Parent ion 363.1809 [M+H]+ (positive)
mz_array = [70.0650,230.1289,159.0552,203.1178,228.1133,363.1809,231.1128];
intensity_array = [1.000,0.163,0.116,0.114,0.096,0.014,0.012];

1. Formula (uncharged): C21H22N4O2
2. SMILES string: c1(-c2ccccc2C)noc(C2CCCN2C(=O)Nc2ccc(C)cc2)n1
3. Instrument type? Orbitrap ID-X
4. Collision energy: NCE 20%
